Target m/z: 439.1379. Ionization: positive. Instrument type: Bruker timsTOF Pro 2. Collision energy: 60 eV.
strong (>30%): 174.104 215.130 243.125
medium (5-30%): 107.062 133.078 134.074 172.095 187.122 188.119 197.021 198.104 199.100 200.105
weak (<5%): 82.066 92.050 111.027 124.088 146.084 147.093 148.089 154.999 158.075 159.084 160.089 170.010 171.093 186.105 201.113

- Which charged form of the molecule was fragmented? [M+H]+
- Anyone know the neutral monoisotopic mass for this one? 438.1297
- MolecularFormula: C21H22N6OS2
- Note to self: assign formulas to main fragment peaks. 243.125 C13H15N4O+, 215.130 C12H15N4+, 198.104 C12H12N3+
- Structure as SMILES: Cc1cc(C)nc(-n2nc(C)c(CC(=O)Nc3nc(-c4ccc(C)s4)cs3)c2C)n1
